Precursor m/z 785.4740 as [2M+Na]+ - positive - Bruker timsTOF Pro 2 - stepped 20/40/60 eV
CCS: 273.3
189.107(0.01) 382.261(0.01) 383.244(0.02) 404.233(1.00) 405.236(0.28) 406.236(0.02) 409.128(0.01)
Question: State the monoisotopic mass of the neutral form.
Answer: 381.2416
Question: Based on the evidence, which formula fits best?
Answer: C23H31N3O2
